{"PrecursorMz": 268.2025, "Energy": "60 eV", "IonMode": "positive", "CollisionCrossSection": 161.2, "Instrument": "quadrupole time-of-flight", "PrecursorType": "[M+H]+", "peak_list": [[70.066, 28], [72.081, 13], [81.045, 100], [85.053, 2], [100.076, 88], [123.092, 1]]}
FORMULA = C14H25N3O2
SMILES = COCCC1COCCN1Cc1nccn1C(C)C
